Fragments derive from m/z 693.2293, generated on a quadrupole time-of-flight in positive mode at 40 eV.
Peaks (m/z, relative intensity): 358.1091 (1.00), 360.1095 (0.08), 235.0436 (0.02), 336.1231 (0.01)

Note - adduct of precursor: [2M+Na]+
Suggest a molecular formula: C17H21NO4S
Annotate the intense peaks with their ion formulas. 358.1091 C17H21NNaO4S+
